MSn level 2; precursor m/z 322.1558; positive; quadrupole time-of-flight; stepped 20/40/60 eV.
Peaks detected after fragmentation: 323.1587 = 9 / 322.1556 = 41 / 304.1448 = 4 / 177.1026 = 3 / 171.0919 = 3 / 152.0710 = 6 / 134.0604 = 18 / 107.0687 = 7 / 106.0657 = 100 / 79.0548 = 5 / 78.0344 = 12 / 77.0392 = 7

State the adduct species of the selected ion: [M+H]+
Formula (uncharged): C19H19N3O2
Best-matching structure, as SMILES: CCc1cccnc1C(=O)N1CCOC(c2cccc(C#N)c2)C1
Library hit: 3-[4-(3-ethylpyridine-2-carbonyl)morpholin-2-yl]benzonitrile
